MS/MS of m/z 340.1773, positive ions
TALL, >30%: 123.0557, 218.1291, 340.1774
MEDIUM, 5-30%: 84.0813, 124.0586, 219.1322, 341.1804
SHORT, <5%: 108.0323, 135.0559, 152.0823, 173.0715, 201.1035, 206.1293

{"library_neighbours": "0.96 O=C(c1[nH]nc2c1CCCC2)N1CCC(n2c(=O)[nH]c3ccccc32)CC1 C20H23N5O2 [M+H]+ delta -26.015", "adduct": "[M+H]+", "neutral_mass": "339.1695", "formula": "C18H21N5O2", "diagnostic_ions": "84.0813 = tetrahydropyridinium (piperidine type)", "smiles": "CCc1cc(C(=O)N2CCC(n3c(=O)[nH]c4ccccc43)CC2)[nH]n1", "instrument": "Bruker timsTOF Pro 2", "collision_energy": "stepped 20/40/60 eV", "ccs": "184.1"}
